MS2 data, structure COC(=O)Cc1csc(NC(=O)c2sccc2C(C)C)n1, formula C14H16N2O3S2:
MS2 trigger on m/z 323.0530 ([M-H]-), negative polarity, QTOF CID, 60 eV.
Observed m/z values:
m/z|rel. int. %|label
193.044|29|
164.977|3|C6HN2O2S-
138.996|3|C5H3N2OS-
137.990|2|C5H2N2OS-
129.002|11|
125.044|30|C7H9S-
113.979|12|
109.011|5|C6H5S-
108.987|2|C4HN2S-
96.976|6|
82.996|100|C4H3S-
68.981|3|C3HS-
